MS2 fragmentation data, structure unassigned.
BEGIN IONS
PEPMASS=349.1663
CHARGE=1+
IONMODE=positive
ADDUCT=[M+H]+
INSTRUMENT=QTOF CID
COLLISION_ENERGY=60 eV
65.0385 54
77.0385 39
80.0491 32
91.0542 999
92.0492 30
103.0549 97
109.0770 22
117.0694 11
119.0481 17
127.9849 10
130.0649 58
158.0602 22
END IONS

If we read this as [M+H]+, the neutral should be 349.1663 - 1.0073 = 348.1590 Da.
Mass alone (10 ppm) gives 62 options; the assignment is C20H20N4O2, error +1.1 ppm, RDBE 13.
Peak-by-peak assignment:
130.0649 C9H8N+, loss of C11H13N3O2
103.0549 C8H7+, loss of C12H14N4O2
91.0542 C7H7+, loss of C13H14N4O2; benzyl/tropylium
77.0385 C6H5+, loss of C14H16N4O2; phenyl
65.0385 C5H5+, loss of C15H16N4O2
These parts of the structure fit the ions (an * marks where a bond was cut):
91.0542 *Cc1ccccc1
Correct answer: O=C(c1cn(Cc2ccccc2)nn1)N1CCC(Oc2ccccc2)C1 with formula C20H20N4O2
